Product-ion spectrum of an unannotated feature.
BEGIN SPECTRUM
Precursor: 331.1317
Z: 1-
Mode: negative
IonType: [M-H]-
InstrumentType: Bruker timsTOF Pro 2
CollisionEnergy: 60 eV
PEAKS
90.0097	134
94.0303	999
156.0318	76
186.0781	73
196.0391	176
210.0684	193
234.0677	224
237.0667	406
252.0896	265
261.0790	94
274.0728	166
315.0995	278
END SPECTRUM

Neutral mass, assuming [M-H]-: 331.1317 + 1.0073 = 332.1390 Da.
Within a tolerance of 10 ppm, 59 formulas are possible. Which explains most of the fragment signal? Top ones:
C10H18ClFN10 +0.4 ppm, 95%
C18H16N6O +1.3 ppm, 100%
C15H17FN6O2 -2.2 ppm, 95%
Note: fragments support C18H16N6O best. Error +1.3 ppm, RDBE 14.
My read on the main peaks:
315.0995 C17H11N6O-, loss of CH4
252.0896 C13H10N5O-, loss of C5H5N
237.0667 C12H7N5O-, loss of C6H8N
94.0303 C5H4NO-, loss of C13H11N5
Record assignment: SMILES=c1cc(Nc2nc(C)nc3c2cnn3C)cc(Oc2ccccn2)c1; formula=C18H16N6O
